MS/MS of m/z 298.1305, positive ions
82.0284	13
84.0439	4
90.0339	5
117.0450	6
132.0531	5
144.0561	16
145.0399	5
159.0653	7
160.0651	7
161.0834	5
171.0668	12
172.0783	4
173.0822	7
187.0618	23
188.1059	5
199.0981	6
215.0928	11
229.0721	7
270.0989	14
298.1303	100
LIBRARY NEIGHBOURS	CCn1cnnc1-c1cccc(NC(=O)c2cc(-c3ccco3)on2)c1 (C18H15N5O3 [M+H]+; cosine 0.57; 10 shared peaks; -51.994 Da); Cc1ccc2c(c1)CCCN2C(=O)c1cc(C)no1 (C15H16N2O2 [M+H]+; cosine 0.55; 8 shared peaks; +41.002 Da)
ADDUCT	[M+H]+
CANDIDATE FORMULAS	C10H18F3N5S (-0.9 ppm), C15H15N5O2 (+2.2 ppm), C11H23NO6S (-4.7 ppm), C7H20ClN9S (-6.3 ppm), C12H21F2NO3S (+7.4 ppm); 25 CHNOPSFCl formulas within 10 ppm
FORMULA	C15H15N5O2
SMILES	CCn1cnnc1-c1cccc(NC(=O)c2cc(C)no2)c1
INSTRUMENT	Bruker timsTOF Pro 2
COLLISION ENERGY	20/40/60 eV combined
CCS	174.3
